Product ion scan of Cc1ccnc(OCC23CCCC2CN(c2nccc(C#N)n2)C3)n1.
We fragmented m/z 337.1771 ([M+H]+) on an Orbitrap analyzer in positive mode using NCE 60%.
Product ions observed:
#M/Z	INTENSITY
67.0538	11
68.0490	11
79.0537	17
81.0694	5
91.0537	5
93.0695	3
95.0851	17
105.0694	2
107.0850	12
111.0548	100
121.0504	8
133.0504	45
147.0661	32
159.0661	3
171.0662	2
185.0819	3
227.1291	13
